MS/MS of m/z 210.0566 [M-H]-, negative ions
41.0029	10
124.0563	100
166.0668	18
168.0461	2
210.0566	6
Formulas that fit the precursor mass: C6H9N7S (-0.7 ppm), C8H12F3NS (-1.8 ppm), C7H15Cl2N3 (-2.0 ppm), C13H9NO2 (+2.6 ppm), C10H10FNO3 (-2.8 ppm); 6 CHNOPSFCl formulas within 5 ppm
What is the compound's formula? C10H10FNO3
Please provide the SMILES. O=C(O)c1cccc(F)c1N(C)C(C)=O
Library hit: 3-fluoro-2-(N-methylacetamido)benzoic acid
Instrument: Orbitrap ID-X
Energy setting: 15% (normalized)
